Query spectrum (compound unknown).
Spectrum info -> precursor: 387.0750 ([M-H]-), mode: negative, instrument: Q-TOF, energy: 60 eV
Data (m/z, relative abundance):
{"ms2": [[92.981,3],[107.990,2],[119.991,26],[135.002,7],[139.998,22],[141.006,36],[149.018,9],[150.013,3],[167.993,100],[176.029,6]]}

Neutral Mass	388.0828
Precursor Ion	C18H16FN4OS2-
Fragments	176.029 C8H6N3S-, 167.993 C7H3FNOS-, 149.018 C7H5N2S-, 141.006 C6H4FNS-, 139.998 C6H3FNS-, 135.002 C6H3N2S-, 119.991 C6H2NS-
Formula	C18H17FN4OS2
Rdbe	12
Groups	amide; aniline nitrogen; thioether; benzene ring; pyrrolidine; thiophene; pyrimidine
Smiles	CSc1ccc(NC(=O)C2CCCN2c2ncnc3sccc23)cc1F
